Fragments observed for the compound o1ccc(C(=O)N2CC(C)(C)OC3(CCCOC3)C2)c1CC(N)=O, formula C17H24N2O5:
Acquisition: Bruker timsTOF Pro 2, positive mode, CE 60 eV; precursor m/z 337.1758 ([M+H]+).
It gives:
strong (>30%): 95.0134 109.0293 124.0402 135.0087
medium (5-30%): 69.0339 79.0545 84.0808 96.0450 97.0657 107.0134
weak (<5%): 68.0493 81.0339
